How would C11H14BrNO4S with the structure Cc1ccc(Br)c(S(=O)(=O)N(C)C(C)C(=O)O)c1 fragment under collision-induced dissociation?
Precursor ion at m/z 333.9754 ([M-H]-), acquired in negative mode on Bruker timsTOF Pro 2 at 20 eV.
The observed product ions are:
(78.9190) 29 [Br-]
(142.8806) 21
(232.9275) 100 [C7H6BrO2S-]
(261.9538) 45 [C8H9BrNO2S-]
(333.9765) 34 [C11H13BrNO4S-]
